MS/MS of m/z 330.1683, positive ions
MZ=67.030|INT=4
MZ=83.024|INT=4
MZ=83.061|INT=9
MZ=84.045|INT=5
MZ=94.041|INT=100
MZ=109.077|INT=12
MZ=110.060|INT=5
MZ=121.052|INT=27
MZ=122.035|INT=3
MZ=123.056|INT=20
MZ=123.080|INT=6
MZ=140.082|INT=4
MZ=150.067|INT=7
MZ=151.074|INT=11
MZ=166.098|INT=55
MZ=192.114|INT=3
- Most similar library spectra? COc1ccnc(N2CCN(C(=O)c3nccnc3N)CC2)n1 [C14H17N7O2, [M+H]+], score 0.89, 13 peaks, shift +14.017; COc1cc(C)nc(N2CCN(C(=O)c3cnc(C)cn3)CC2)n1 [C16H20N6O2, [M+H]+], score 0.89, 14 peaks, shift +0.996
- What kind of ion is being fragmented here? [M+H]+
- Candidate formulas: C15H19N7O2 (+3.0 ppm), C14H23N3O6 (+7.1 ppm), C14H26F3NO2S (-7.9 ppm); 40 CHNOPSFCl formulas within 10 ppm
- Identify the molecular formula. C15H19N7O2
- Annotation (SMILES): COc1cc(C)nc(N2CCN(C(=O)c3nccnc3N)CC2)n1
- MS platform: Bruker timsTOF Pro 2
- Collision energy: 60 eV
- CCS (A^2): 173.2
